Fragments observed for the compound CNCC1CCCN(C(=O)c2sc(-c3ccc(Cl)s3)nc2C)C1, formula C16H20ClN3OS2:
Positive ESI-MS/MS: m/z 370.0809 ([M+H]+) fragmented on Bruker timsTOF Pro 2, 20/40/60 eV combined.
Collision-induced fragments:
70.9963 (2%) / 96.0821 (6%) / 124.0765 (4%) / 155.1189 (17%) / 172.9290 (22%) / 213.9556 (43%) / 215.9710 (2%) / 241.9507 (100%) / 339.0397 (11%) / 370.0823 (84%)
Ion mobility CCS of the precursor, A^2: 191.1
